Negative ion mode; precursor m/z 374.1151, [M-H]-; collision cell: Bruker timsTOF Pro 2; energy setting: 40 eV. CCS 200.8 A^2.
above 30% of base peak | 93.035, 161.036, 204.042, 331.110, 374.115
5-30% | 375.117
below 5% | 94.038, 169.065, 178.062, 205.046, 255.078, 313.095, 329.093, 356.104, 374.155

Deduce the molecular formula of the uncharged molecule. C21H17N3O4. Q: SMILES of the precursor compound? c1c(NC(=O)c2cccc(Oc3ccccc3)c2)cc(C(N)=O)cc1C(N)=O.
